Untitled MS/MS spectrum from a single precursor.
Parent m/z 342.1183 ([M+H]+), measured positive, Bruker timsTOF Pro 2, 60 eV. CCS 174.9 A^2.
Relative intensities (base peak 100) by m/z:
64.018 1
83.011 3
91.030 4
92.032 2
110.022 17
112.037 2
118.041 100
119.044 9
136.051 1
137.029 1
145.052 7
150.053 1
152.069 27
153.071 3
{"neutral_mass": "341.1100", "precursor_ion": "C14H15F3N5O2+", "fragments": "152.069 C6H9F3N+, 110.022 C3H3F3N+", "formula": "C14H14F3N5O2", "rdbe": "9", "smiles": "O=C(NC1CCCN(CC(F)(F)F)C1=O)c1ccc2nc[nH]c2n1", "name": "N-[2-oxo-1-(2,2,2-trifluoroethyl)piperidin-3-yl]-3H-imidazo[4,5-b]pyridine-5-carboxamide"}
